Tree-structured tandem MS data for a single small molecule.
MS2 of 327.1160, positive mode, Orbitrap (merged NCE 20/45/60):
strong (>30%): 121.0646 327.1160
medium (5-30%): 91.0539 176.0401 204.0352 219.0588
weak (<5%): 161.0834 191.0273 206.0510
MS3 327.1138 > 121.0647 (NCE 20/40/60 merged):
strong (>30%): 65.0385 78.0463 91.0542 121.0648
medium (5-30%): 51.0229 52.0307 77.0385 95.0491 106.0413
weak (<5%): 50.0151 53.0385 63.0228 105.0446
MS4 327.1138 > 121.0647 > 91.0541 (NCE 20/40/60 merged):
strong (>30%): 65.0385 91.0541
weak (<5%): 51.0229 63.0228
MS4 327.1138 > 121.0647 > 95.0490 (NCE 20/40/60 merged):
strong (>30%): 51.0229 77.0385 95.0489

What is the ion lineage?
C18H19N2O2S+ -(C10H10N2OS)-> C8H9O+ -(CH2O)-> C7H7+
C18H19N2O2S+ -(C10H10N2OS)-> C8H9O+ -(C2H2)-> C6H7O+
adduct: [M+H]+
formula: C18H18N2O2S
smiles: O(C)c1ccc(Nc2nc(Cc3cccc(OC)c3)cs2)cc1
